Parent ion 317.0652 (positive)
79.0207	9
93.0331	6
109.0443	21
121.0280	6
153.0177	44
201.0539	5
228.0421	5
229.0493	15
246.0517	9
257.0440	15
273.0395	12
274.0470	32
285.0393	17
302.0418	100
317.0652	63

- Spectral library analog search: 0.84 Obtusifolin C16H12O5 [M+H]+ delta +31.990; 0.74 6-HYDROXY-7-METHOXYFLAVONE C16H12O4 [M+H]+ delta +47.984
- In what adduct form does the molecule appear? [M+H]+
- Monoisotopic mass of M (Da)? 316.0583
- Give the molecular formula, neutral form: C16H12O7
- What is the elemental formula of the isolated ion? C16H13O7+
- So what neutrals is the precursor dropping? CH3 (a methyl radical) to 302.0418, CH4O (methanol) to 285.0393
- What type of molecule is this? Phenylpropanoids and polyketides > Flavonoids
- State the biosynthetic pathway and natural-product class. Shikimates and Phenylpropanoids; Flavonoids
- What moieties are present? phenol; methoxy; benzene ring
- Predicted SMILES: COc1ccc(-c2oc3cc(O)cc(O)c3c(=O)c2O)cc1O
- Which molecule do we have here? Tamarixetin
- MS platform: Orbitrap ID-X
- Which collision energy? 45% (normalized)
